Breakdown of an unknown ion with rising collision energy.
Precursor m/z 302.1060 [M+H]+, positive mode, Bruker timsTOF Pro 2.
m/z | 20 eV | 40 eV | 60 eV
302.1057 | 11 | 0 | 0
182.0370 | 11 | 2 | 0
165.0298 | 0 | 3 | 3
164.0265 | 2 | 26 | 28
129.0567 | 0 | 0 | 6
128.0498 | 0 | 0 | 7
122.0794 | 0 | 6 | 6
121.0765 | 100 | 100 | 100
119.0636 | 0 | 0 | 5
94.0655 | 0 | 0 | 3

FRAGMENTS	182.0370 C9H9ClNO+; 164.0265 C9H7ClN+; 121.0765 C7H9N2+
FORMULA	C16H16ClN3O
SMILES	CCNc1ccc(Cl)cc1C(=O)N1CCc2cnccc21
NAME	4-chloro-N-ethyl-2-{1H,2H,3H-pyrrolo[3,2-c]pyridine-1-carbonyl}aniline
